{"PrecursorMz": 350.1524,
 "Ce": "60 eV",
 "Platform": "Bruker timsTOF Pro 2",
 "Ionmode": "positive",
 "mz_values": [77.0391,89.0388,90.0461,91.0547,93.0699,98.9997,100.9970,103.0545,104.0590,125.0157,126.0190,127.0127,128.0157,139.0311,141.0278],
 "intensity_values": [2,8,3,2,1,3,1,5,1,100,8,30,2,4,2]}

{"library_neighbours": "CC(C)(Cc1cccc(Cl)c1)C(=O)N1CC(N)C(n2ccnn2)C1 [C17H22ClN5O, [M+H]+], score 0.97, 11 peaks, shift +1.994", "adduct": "[M+H]+", "formula": "C19H24ClNO3", "fragments": "125.0157 C7H6Cl+; 103.0545 C8H7+; 89.0388 C7H5+", "groups": "carboxylic acid; amide; benzene ring; aryl chloride", "smiles": "CC(C)C(NC(=O)C1CC2(CC(C(=O)O)C2)C1)c1ccc(Cl)cc1", "name": "6-{[1-(4-chlorophenyl)-2-methylpropyl]carbamoyl}spiro[3.3]heptane-2-carboxylic acid"}
